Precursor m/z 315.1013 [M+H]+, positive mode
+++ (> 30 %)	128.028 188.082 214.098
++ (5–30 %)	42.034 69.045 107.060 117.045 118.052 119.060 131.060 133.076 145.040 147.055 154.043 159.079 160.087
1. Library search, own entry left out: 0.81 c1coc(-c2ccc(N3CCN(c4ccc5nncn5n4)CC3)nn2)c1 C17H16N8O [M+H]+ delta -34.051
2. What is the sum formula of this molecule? C14H14N6OS
3. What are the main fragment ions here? 214.098 C12H12N3O+; 188.082 C10H10N3O+; 128.028 C4H6N3S+
4. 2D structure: c1coc(-c2ccc(N3CCN(c4nncs4)CC3)nn2)c1
5. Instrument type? Orbitrap ID-X
6. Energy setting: 60% (normalized)
